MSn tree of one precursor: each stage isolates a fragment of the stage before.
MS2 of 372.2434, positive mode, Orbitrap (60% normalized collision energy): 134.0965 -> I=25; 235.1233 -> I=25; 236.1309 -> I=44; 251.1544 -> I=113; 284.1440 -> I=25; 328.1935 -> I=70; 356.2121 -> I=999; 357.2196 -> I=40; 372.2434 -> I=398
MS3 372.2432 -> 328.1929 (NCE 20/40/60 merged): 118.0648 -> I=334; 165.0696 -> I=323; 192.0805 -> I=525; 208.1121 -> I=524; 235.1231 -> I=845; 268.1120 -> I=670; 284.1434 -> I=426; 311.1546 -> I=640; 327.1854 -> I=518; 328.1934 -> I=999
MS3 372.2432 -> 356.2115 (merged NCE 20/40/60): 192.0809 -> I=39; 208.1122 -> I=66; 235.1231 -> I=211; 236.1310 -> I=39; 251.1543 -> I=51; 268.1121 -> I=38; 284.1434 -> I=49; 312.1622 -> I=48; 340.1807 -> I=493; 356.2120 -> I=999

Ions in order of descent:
C25H30N3+ -(C2H6N)-> C23H24N2+
C25H30N3+ -(CH4)-> C24H26N3+
ADDUCT: [M]+
FORMULA: C25H30N3+
SMILES: CN(C)c1ccc(C(=C2C=CC(=[N+](C)C)C=C2)c2ccc(N(C)C)cc2)cc1
NAME: Gentian violet cation
